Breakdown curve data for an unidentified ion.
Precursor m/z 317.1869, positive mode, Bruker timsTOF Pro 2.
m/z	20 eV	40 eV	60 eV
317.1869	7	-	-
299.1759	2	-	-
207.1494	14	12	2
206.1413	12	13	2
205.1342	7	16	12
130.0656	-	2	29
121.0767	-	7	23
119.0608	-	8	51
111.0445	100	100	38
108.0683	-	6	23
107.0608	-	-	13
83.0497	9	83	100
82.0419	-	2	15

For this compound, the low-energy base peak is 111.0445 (C6H7O2+) and the high-energy base peak is 83.0497 (C5H7O+).
adduct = [M+H]+
fragments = 207.1494 C12H19N2O+, 206.1413 C12H18N2O+, 205.1342 C12H17N2O+, 130.0656 C9H8N+, 121.0767 C7H9N2+, 119.0608 C7H7N2+, 111.0445 C6H7O2+, 108.0683 C6H8N2+
formula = C18H24N2O3
smiles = OCc1ccc(CNc2ccccc2N2CCC(CO)CC2)o1
